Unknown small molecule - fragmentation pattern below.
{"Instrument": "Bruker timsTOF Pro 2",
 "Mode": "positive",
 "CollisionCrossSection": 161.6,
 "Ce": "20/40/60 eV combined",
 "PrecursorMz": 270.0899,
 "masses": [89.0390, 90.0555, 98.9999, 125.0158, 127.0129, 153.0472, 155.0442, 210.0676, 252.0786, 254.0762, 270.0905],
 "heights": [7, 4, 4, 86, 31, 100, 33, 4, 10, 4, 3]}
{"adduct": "[M+H]+", "formula": "C13H16ClNO3", "smiles": "CC(C)(C(=O)NCCC(=O)O)c1cccc(Cl)c1", "name": "3-[2-(3-chlorophenyl)-2-methylpropanamido]propanoic acid"}
